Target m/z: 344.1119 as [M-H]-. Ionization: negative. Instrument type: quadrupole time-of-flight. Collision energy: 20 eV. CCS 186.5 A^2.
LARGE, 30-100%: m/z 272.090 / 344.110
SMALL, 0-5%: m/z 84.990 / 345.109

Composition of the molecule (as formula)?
C16H18F3NO4
Main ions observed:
272.090 C13H13F3NO2-
Product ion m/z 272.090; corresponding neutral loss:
C3H4O2
SMILES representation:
CCN(CCC(=O)O)C(=O)C1CC1c1ccccc1OC(F)(F)F
